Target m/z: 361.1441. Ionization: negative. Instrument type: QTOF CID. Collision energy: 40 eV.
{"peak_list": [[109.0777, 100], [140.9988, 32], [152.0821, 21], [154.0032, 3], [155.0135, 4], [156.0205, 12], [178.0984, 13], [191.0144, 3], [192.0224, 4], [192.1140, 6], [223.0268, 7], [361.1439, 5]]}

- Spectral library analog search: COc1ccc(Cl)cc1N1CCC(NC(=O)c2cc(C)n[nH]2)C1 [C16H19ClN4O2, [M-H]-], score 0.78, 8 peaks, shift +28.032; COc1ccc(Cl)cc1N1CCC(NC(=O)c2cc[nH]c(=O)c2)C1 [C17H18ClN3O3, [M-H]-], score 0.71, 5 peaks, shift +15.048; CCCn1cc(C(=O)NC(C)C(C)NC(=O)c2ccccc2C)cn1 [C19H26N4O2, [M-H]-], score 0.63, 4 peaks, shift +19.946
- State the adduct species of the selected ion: [M-H]-
- Which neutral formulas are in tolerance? C18H23ClN4O2 (+1.2 ppm), C11H25F2N4O5P (-4.7 ppm), C10H28Cl2N8S (-5.8 ppm), C15H23FN2O7 (+6.8 ppm); 88 CHNOPSFCl formulas within 10 ppm
- Give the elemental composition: C18H23ClN4O2
- Formula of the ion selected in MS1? C18H22ClN4O2-
- Annotated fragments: 192.1140 C10H14N3O-, 192.0224 C10H7ClNO-, 178.0984 C9H12N3O-, 152.0821 C7H10N3O-, 109.0777 C6H9N2-
- Annotated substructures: amide; methoxy; aniline nitrogen; benzene ring; pyrrolidine; pyrazole; aryl chloride
- Deduced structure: CCc1cc(C(=O)NC2CCN(c3cc(Cl)ccc3OC)C2)n(C)n1
